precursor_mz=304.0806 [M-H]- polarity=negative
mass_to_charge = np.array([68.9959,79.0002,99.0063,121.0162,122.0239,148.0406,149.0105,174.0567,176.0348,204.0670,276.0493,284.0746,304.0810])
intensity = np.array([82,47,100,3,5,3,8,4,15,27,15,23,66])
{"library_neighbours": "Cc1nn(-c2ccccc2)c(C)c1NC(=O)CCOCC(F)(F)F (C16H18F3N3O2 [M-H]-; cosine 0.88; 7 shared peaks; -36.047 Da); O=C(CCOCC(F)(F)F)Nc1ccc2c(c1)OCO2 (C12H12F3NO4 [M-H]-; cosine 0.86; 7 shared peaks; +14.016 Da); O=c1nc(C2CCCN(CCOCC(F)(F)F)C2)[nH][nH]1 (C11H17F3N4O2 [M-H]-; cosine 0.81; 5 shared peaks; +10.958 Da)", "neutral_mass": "305.0875", "candidate_formulas": "C13H14F3NO4 (+1.3 ppm), C19H15NOS (+1.4 ppm), C8H17F2N3O5S (+7.1 ppm); 49 CHNOPSFCl formulas within 10 ppm", "formula": "C13H14F3NO4", "rdbe": "6", "smiles": "O=C(CCOCC(F)(F)F)Nc1ccc2c(c1)OCCO2", "instrument": "Bruker timsTOF Pro 2", "collision_energy": "stepped 20/40/60 eV", "ccs": "168.8"}
